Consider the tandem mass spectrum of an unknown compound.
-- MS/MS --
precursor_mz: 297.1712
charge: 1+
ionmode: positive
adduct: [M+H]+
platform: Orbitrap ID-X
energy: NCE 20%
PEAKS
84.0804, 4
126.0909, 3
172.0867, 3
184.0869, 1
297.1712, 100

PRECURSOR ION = C17H21N4O+
DIAGNOSTIC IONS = 84.0804 = tetrahydropyridinium (piperidine type)
FORMULA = C17H20N4O
GROUPS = amide, benzene ring, piperidine, pyrimidine
SMILES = CC(=O)N1CCC(Nc2cc(-c3ccccc3)ncn2)CC1
NAME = 1-{4-[(6-phenylpyrimidin-4-yl)amino]piperidin-1-yl}ethan-1-one
